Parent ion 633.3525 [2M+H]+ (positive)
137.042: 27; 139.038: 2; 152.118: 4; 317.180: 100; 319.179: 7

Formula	C17H24N4S
Precursor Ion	C34H49N8S2+
Fragments	317.180 C17H25N4S+; 152.118 C8H14N3+; 137.042 C8H9S+
Groups	secondary amine, thioether, benzene ring
Smiles	CSc1ccc(CNCCc2nnc3n2CCCCC3)cc1
Instrument	Bruker timsTOF Pro 2
Collision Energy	40 eV
Ccs	250.7
